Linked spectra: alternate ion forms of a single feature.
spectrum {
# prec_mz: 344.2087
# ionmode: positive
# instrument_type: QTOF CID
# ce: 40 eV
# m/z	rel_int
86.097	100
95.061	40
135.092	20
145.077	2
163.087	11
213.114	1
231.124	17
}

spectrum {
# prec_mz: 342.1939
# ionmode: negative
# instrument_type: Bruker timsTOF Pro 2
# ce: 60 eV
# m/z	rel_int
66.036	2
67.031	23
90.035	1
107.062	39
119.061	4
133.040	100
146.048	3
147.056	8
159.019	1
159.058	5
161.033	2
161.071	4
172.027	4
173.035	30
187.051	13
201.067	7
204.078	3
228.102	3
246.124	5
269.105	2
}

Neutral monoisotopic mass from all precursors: 343.2014 from 344.2087 as [M+H]+; 343.2012 from 342.1939 as [M-H]-.
Formula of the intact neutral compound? C18H25N5O2. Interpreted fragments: from the [M-H]- precursor, 187.051 C10H7N2O2-, 173.035 C9H5N2O2-, 133.040 C7H5N2O-, 107.062 C6H7N2-, 67.031 C3H3N2-. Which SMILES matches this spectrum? CC(C)N(C)CC(=O)Nc1cccc(NC(=O)C(C)n2cccn2)c1.
